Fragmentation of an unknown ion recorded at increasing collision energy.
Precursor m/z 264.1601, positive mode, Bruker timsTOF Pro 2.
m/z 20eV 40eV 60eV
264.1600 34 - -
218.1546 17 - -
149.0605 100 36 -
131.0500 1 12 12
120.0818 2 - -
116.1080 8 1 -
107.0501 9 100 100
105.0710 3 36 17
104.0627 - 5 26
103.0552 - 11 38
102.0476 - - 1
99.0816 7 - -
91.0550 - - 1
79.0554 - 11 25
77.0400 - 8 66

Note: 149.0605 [C9H9O2+] is the top peak at low CE, replaced by 107.0501 [C7H7O+] once the energy is high.
{"adduct": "[M+H]+", "formula": "C15H21NO3", "smiles": "CC(C)(C)CC(=O)NCc1ccc(CC(=O)O)cc1"}
